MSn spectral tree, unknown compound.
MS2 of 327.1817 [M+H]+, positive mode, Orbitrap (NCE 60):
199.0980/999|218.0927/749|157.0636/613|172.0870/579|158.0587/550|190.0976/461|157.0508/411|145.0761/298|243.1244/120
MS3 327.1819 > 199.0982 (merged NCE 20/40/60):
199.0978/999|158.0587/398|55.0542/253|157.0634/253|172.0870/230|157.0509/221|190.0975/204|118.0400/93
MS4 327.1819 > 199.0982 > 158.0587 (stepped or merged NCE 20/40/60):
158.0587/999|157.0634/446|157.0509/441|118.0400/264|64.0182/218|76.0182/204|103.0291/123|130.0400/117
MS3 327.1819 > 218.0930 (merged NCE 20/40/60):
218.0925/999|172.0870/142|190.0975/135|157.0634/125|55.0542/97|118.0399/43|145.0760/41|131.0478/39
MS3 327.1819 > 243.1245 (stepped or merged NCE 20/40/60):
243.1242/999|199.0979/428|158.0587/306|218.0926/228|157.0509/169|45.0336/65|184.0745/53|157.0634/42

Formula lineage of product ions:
C18H23N4O2+ -(C7H12O2)-> C11H11N4+ -(C3H5)-> C8H6N4+
C18H23N4O2+ -(C5H8O)-> C13H15N4O+
- What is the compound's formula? C18H22N4O2
- Structural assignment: O=C(c1ccnc2nc(CC3CC3)[nH]c12)N1CCOCC12CCC2
